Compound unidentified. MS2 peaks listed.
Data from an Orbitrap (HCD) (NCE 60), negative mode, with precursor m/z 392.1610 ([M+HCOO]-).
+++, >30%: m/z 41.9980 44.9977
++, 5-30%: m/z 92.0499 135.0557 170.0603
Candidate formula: C21H21N3O2. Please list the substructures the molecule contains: amide, benzene ring, pyridine. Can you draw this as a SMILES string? N(CCCNC(=O)c1ccc(C)nc1)C(=O)c1cccc2ccccc12.
